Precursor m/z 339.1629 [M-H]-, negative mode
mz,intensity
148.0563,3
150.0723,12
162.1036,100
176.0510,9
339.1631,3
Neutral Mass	340.1699
Formula	C19H21FN4O
Fragments	162.1036 C9H12N3-, 150.0723 C9H9FN-
Smiles	O=C(Nc1cccnc1N1CCCC1)NC1CC1c1cccc(F)c1
Instrument	Bruker timsTOF Pro 2
Collision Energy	20 eV
Ccs	199.2
